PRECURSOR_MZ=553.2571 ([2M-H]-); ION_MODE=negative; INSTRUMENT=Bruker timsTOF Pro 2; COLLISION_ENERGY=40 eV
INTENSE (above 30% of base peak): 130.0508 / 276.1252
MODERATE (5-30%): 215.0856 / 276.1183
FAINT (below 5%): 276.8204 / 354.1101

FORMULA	C15H19NO4
SMILES	O=C(CC(C)c1ccccc1)N1CCOC(C(=O)O)C1
